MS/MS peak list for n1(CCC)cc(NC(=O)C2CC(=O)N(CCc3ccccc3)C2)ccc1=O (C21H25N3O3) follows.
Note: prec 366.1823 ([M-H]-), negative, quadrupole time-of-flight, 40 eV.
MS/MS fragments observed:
233.094:100%[C12H13N2O3-] 262.121:85%[C13H16N3O3-] 135.021:55%[C6H3N2O2-] 205.099:44%[C11H13N2O2-] 108.033:32%[C5H4N2O-]
151.088:22%[C8H11N2O-] 190.075:21%[C10H10N2O2-] 232.085:19%
Collision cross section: 198.9
